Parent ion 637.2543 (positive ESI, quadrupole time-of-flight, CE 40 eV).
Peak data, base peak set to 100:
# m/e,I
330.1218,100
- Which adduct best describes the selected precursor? [2M+Na]+
- Which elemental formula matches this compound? C18H17N3O2
